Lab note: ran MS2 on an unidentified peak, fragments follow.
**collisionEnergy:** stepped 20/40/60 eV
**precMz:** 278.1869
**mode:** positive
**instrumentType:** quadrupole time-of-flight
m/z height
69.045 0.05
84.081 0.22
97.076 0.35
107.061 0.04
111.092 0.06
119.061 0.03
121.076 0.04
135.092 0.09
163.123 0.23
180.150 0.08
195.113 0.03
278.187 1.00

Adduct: [M+H]+
Formula: C15H23N3O2
Smiles: CCn1ccnc1C1CCCCN1C(=O)C1CCOC1
